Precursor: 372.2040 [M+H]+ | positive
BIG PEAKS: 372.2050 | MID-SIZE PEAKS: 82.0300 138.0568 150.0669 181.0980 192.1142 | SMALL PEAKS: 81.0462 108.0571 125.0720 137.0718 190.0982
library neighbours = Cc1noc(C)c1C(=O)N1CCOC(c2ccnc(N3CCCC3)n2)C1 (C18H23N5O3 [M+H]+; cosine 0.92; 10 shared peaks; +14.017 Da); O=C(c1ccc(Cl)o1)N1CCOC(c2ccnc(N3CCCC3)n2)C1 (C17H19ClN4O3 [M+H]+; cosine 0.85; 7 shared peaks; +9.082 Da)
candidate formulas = C13H31Cl2N7O (0.0 ppm), C19H25N5O3 (+2.7 ppm), C15H33NO7S (-2.8 ppm), C15H29F3N3O2P (+4.8 ppm); 49 CHNOPSFCl formulas within 10 ppm
formula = C19H25N5O3
smiles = CCc1onc(C)c1C(=O)N1CCOC(c2ccnc(N3CCCC3)n2)C1
instrument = Bruker timsTOF Pro 2
collision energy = 20/40/60 eV combined
ccs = 188.5
